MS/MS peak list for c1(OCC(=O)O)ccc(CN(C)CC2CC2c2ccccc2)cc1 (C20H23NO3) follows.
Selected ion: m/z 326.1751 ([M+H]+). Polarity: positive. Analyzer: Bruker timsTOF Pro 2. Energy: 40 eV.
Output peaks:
77.039:2 <C6H5+>
91.055:13 <C7H7+>
107.050:100 <C7H7O+>
116.062:3 <C9H8+>
129.070:3 <C10H9+>
131.086:20 <C10H11+>
165.055:77 <C9H9O3+>
